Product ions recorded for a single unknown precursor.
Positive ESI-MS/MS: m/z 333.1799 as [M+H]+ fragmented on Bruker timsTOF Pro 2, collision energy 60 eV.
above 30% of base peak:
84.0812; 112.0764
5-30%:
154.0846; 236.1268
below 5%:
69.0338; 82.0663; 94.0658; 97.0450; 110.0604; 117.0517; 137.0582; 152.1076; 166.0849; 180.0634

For [M+H]+ the neutral molecule weighs 333.1799 - 1.0073 = 332.1726.
Elemental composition C16H23F3N2O2 (+4.4 ppm, RDBE 5), picked from 36 formulas within 10 ppm.
Candidate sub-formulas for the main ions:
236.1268 C11H17F3NO+, loss of C5H7NO
180.0634 C7H9F3NO+, loss of C9H15NO
154.0846 C6H11F3N+, loss of C10H13NO2
112.0764 C6H10NO+, loss of C10H14F3NO
84.0812 C5H10N+, loss of C11H14F3NO2; tetrahydropyridinium (piperidine type)
Annotation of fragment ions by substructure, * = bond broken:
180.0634 *C(=O)N1CCCC(C(F)(F)F)C1
154.0846 *N1CCCC(C(F)(F)F)C1
Pretty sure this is 1-(1-cyclopropanecarbonylpiperidine-3-carbonyl)-3-(trifluoromethyl)piperidine, C16H23F3N2O2, SMILES O=C(C1CC1)N1CCCC(C(=O)N2CCCC(C(F)(F)F)C2)C1.
